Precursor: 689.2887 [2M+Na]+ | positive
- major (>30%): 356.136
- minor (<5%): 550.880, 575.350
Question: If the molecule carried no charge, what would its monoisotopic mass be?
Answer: 333.1489
Question: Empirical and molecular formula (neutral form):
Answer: C17H20FN3O3
Question: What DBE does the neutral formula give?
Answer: 9
Question: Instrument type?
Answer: Bruker timsTOF Pro 2
Question: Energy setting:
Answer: 60 eV
Question: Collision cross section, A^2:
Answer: 245.4
